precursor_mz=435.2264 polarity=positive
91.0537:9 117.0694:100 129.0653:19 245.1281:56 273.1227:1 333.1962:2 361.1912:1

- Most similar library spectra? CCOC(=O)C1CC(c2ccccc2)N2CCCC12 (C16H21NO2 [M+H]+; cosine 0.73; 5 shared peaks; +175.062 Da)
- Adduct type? [M+H-H2O]+
- Which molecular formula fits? C26H32N2O5
- Annotated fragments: 245.1281 C14H17N2O2+; 129.0653 C5H9N2O2+; 117.0694 C9H9+; 91.0537 C7H7+
- What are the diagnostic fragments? 91.0537 = benzyl/tropylium
- Superclass/class: Peptoid-peptide hybrids
- Groups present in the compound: carboxylic acid, ester, amide, secondary amine, benzene ring
- Which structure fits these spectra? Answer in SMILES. c1ccc2c(c1)CC(N(CC(=O)O)C(=O)C(C)NC(CCc1ccccc1)C(=O)OCC)C2
- Which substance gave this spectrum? Delapril
- Instrument: Orbitrap ID-X
- Which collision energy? NCE 30
